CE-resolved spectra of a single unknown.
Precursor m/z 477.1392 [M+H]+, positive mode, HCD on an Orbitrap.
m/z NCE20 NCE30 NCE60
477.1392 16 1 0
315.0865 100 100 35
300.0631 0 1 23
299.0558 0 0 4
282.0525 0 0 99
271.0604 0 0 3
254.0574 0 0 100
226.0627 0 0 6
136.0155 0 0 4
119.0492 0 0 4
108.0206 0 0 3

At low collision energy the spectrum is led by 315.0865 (C17H15O6+); at high energy, 254.0574 (C15H10O4+) takes over.
{"fragments": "315.0865 C17H15O6+, 300.0631 C16H12O6+, 282.0525 C16H10O5+, 254.0574 C15H10O4+", "formula": "C23H24O11", "smiles": "OC1C(CO)OC(Oc2ccc(-c3cc(=O)c4c(O)c(OC)c(OC)cc4o3)cc2)C(O)C1O", "name": "Cirsimarin", "main_genus": "Cirsium"}
